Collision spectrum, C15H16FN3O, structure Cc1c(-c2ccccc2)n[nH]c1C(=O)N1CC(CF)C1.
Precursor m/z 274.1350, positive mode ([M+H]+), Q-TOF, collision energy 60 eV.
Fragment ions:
77.0398 | 0.35
79.0296 | 0.02 (C4H3N2+)
91.0546 | 0.06
102.0471 | 0.03
103.0549 | 1.00
104.0517 | 0.23 (C4H7FNO+)
116.0504 | 0.06 (C5H7FNO+)
117.0581 | 0.03 (C5H8FNO+)
127.0547 | 0.10
128.0620 | 0.35
130.0660 | 0.37
140.0502 | 0.15
142.0530 | 0.05 (C9H6N2+)
155.0617 | 0.03
185.0718 | 0.14 (C11H9N2O+)
